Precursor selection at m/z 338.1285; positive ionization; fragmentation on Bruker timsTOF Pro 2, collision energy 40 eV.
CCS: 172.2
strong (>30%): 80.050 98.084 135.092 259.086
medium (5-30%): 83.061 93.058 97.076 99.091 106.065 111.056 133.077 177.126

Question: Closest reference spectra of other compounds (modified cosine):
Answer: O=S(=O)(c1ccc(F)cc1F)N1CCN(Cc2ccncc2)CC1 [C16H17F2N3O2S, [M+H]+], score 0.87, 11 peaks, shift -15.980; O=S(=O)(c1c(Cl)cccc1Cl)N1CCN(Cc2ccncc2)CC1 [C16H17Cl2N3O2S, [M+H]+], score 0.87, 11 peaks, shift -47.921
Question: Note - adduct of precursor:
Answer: [M+H]+
Question: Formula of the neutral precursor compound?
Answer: C14H19N5O3S
Question: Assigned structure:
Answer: Cc1onc(N)c1S(=O)(=O)N1CCN(Cc2ccncc2)CC1
